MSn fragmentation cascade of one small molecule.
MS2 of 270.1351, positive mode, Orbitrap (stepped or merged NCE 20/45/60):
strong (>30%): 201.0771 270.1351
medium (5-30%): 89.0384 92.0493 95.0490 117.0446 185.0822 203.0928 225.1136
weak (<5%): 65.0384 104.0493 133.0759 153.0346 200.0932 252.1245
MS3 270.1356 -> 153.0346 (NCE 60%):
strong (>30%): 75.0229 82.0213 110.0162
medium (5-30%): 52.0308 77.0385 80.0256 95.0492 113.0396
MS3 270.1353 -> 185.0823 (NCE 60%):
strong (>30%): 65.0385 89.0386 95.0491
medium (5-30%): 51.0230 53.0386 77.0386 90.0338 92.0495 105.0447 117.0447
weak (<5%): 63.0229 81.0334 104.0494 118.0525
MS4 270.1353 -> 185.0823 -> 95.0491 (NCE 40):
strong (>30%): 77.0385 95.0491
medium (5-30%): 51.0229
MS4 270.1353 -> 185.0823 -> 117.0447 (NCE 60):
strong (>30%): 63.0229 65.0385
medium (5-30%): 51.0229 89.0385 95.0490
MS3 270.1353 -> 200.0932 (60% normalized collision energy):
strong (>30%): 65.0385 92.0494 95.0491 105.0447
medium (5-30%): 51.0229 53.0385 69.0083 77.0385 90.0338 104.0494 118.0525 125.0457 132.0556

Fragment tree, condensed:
C14H16N5O+ -(C4H7NO)-> C10H9N4+
Ion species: [M+H]+
Best-fit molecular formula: C14H15N5O
Give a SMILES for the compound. Cc1nc(NC(=O)C(C)(C)C#N)nn1-c1ccccc1
